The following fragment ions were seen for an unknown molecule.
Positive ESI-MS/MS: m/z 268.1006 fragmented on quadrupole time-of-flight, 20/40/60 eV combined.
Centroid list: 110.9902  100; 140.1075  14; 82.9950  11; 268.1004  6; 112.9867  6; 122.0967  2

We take [M+H]+, so the intact neutral weighs 268.1006 - 1.0073 = 267.0933 Da.
Got 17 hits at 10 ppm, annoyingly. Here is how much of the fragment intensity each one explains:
C13H17NO3S +1.5 ppm, 96%
C10H18FNO4S -2.7 ppm, 20%
C8H18ClN5OS +4.7 ppm, 20%
C7H18N5O2PS +5.4 ppm, 85%
Fragments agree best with C13H17NO3S, which has 6 rings plus double bonds and a +1.5 ppm error.
Product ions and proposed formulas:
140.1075 C8H14NO+, loss of C5H4O2S
110.9902 C5H3OS+, loss of C8H15NO2
82.9950 C4H3S+, loss of C9H15NO3
Note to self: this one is O=C(O)CCC1CCCCN1C(=O)c1ccsc1, C13H17NO3S.
